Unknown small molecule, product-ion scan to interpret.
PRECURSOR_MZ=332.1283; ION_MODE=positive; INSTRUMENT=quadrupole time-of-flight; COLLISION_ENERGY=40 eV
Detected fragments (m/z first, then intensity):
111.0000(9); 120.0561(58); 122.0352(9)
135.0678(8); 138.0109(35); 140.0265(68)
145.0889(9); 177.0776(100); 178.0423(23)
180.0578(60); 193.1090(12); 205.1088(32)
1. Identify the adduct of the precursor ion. [M+H]+
2. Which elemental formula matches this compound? C16H18ClN5O
3. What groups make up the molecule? amide, aniline nitrogen, benzene ring, pyrrolidine, aryl chloride
4. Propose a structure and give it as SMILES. Clc1ccc(N2CCC(Nc3ccc(C(=O)NC)nn3)C2)cc1
